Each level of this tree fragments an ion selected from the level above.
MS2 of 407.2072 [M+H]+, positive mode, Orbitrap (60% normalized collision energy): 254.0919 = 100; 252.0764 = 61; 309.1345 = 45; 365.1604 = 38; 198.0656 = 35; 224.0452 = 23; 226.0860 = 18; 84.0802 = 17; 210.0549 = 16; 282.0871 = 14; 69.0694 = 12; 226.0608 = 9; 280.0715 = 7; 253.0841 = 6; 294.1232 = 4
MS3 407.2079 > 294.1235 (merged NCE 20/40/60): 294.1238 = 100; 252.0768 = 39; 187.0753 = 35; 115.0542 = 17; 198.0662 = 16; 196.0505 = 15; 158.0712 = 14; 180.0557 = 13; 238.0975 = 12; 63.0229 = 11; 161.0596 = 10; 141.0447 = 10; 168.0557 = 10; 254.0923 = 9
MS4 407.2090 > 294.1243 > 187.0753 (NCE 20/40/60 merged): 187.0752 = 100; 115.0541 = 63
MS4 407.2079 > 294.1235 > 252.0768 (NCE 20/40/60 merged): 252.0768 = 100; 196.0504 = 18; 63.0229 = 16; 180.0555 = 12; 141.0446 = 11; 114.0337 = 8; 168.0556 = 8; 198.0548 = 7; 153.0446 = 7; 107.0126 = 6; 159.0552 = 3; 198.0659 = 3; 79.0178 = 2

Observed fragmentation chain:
C23H27N4O3+ -(C6H11NO)-> C17H16N3O2+ -(C3H6)-> C14H10N3O2+
Question: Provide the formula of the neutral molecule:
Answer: C23H26N4O3
Question: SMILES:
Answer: CC1CCN(C(=O)c2cc(-c3ccc4c(c3)OCCO4)nc3c2cnn3C(C)C)C1
